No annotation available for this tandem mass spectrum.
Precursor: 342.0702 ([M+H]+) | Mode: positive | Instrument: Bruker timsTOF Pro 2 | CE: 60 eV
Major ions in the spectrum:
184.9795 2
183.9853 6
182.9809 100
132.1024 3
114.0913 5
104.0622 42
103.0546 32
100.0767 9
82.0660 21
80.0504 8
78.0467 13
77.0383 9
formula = C15H20BrNO3
groups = amide, alcohol, methoxy, benzene ring, pyrrolidine, aryl bromide
smiles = COC1CC(CO)N(C(=O)Cc2cccc(Br)c2C)C1
